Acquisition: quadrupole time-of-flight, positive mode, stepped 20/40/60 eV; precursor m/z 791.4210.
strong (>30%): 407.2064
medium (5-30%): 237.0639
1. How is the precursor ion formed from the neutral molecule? [2M+Na]+
2. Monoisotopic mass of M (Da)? 384.2161
3. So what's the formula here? C21H28N4O3
4. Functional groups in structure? tertiary amine; urea; benzene ring; pyridine; morpholine; pyrrolidine
5. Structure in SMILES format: CC1CC(N2CCOCC2)CN1C(=O)NCc1cc2ccccc2n(C)c1=O
